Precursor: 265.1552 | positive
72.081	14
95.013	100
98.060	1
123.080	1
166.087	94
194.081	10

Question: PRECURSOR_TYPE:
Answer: [M+H]+
Question: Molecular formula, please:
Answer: C14H20N2O3
Question: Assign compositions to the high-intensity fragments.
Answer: 194.081 C10H12NO3+, 166.087 C9H12NO2+, 95.013 C5H3O2+, 72.081 C4H10N+
Question: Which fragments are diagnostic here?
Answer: 72.081 = valine immonium
Question: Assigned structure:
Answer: CC(C)C(NC(=O)c1ccco1)C(=O)N1CCCC1
Question: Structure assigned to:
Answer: N-[(2S)-3-methyl-1-oxo-1-(pyrrolidin-1-yl)butan-2-yl]furan-2-carboxamide
Question: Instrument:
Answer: Bruker timsTOF Pro 2
Question: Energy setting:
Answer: 20/40/60 eV combined
Question: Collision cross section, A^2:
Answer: 158.4
